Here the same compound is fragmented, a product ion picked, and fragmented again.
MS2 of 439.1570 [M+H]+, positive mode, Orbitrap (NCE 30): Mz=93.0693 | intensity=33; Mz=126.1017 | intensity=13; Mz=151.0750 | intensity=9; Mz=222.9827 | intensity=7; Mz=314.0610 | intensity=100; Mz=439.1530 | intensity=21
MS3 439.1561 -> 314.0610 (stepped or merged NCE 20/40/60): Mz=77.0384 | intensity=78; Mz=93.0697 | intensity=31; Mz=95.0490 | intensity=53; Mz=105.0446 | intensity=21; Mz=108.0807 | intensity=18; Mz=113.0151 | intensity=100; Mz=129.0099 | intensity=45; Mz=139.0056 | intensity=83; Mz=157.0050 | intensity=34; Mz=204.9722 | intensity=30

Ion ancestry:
C20H28ClN4O3S+ -(C6H11N3)-> C14H17ClNO3S+
Q: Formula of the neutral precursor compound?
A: C20H27ClN4O3S
Q: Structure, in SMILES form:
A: COc1ccc(Cl)cc1S(=O)(=O)N1C2CCC1CC(n1cc(C(C)(C)C)nn1)C2
